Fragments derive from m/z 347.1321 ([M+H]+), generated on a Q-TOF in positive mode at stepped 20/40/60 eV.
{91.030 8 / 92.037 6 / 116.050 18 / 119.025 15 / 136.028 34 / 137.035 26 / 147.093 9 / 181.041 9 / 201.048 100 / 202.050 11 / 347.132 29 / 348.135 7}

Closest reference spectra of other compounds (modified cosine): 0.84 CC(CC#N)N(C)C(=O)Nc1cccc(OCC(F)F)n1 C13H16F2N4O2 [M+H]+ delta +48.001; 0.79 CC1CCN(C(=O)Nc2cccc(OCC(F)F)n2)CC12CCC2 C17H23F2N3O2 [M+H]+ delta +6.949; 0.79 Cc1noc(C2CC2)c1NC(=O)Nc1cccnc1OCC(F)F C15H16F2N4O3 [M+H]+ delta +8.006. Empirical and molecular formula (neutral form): C17H16F2N4O2. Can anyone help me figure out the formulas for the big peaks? 201.048 C8H7F2N2O2+; 181.041 C8H6FN2O2+; 137.035 C6H5N2O2+; 136.028 C6H4N2O2+; 92.037 C5H4N2+. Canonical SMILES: CN(Cc1cccc(C#N)c1)C(=O)Nc1cccnc1OCC(F)F.
